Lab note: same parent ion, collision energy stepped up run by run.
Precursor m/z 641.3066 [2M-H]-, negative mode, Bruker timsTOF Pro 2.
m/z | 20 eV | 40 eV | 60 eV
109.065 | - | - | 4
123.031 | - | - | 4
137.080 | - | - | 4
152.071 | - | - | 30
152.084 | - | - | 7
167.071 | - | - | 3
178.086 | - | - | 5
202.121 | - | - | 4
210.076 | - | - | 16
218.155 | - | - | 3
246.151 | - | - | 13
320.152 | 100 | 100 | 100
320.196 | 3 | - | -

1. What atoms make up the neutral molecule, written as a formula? C17H23NO5
2. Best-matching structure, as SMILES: CCCc1occc1C(=O)NC1CCOC2(C1)CC(C(=O)O)C2
